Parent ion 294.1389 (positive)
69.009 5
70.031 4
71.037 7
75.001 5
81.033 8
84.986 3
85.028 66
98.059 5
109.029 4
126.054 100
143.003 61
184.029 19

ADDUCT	[M+H]+
CANDIDATE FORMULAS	C13H19N5OS (+2.0 ppm), C10H17F6N3 (-3.6 ppm), C8H19F4N5S (+6.5 ppm), C15H17F2N3O (-8.0 ppm); 22 CHNOPSFCl formulas within 10 ppm
FORMULA	C13H19N5OS
GROUPS	thioether
SMILES	Cc1nn2c(SCC3CCCCCC3)nnc2nc1O
INSTRUMENT	Bruker timsTOF Pro 2
COLLISION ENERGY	60 eV
CCS	174.1
